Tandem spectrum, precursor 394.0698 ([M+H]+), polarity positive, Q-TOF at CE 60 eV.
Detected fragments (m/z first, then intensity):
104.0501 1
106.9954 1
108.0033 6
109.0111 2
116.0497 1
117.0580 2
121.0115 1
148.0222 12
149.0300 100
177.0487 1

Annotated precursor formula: C17H17FN3O3S2+
Deduce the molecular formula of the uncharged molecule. C17H16FN3O3S2
Does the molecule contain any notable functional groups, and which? amide; sulfonamide; benzene ring; thiazole; aryl fluoride
Candidate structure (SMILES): Cc1nc2ccc(S(=O)(=O)N(C)CC(=O)Nc3ccc(F)cc3)cc2s1
